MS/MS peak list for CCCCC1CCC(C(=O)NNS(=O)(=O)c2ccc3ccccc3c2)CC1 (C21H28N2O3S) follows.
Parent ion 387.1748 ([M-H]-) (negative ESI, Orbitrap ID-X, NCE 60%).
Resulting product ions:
63.9618 84 O2S-
143.0495 475
146.0187 22
191.0163 999 C10H7O2S-
